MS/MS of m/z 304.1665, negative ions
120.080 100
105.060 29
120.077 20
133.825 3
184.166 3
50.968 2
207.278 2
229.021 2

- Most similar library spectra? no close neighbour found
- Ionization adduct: [M-H]-
- What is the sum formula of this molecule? C16H23N3O3
- Fragment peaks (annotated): 120.080 C8H10N-, 105.060 C7H7N-
- How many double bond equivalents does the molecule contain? 7
- Can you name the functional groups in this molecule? amide, tertiary amine, benzene ring, morpholine
- SMILES: CCc1cccc(NC(=O)CN2CCOC(C)C2C(N)=O)c1
- Instrument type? Bruker timsTOF Pro 2
- Collision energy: 60 eV
- CCS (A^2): 196.2
